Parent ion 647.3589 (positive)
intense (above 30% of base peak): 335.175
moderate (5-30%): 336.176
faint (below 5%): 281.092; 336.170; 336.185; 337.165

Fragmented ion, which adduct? [2M+Na]+
Anyone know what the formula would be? C19H24N2O2
Parent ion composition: C38H48N4NaO4+
Number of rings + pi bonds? 9
MS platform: Bruker timsTOF Pro 2
Energy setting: 40 eV
CCS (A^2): 246.3
